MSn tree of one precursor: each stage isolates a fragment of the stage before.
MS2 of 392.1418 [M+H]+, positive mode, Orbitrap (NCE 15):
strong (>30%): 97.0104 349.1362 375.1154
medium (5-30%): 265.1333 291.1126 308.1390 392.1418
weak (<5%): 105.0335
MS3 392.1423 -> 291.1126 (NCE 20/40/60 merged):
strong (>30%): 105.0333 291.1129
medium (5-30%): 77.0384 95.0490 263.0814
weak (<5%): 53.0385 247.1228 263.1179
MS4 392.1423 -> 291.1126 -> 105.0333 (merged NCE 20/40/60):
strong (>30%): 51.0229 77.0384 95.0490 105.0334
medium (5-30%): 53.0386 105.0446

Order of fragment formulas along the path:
C22H22N3O2S+ -(C4H7NS)-> C18H15N2O2+ -(C11H10N2O)-> C7H5O+
1. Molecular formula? C22H21N3O2S
2. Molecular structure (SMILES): C1CCc2ccc(NC(=O)NCc3cccs3)cc2N1C(=O)c1ccccc1
